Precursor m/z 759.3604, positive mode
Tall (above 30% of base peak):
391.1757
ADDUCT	[2M+Na]+
FORMULA	C20H24N4O3
INSTRUMENT	Bruker timsTOF Pro 2
COLLISION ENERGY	40 eV
CCS	279.5
